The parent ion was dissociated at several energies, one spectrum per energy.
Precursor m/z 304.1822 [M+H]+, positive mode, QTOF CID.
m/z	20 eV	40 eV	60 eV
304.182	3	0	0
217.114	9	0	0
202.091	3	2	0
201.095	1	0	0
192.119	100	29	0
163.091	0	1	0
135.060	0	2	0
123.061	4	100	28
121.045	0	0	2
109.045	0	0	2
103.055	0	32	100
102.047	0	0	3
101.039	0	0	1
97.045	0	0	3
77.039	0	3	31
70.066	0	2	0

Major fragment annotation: 192.119 C12H15FN+; 123.061 C8H8F+; 77.039 C6H5+. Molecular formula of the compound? C17H22FN3O. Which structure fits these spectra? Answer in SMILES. CC(C)c1nnc(CN(CCc2cccc(F)c2)C2CC2)o1.
